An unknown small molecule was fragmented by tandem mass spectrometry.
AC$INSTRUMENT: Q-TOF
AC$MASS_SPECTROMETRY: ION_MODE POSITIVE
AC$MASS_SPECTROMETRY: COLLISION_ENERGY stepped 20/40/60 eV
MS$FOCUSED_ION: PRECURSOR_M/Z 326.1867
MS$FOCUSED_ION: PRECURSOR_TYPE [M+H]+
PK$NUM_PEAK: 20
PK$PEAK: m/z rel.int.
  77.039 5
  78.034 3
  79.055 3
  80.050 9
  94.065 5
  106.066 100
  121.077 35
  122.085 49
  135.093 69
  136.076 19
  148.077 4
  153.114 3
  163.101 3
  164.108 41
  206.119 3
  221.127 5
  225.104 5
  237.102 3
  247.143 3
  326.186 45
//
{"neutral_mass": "325.1790", "precursor_ion": "C19H24N3O2+", "fragments": "164.108 C10H14NO+; 136.076 C8H10NO+; 135.093 C8H11N2+; 122.085 C7H10N2+; 121.077 C7H9N2+; 106.066 C7H8N+; 80.050 C5H6N+; 77.039 C6H5+", "diagnostic_ions": "77.039 = phenyl", "formula": "C19H23N3O2", "rdbe": "10", "groups": "amide; methoxy; secondary amine; benzene ring; pyridine", "name": "1-(6-methoxy-1,2,3,4-tetrahydroquinolin-1-yl)-2-{[1-(pyridin-4-yl)ethyl]amino}ethan-1-one", "smiles": "COc1ccc2c(c1)CCCN2C(=O)CNC(C)c1ccncc1"}
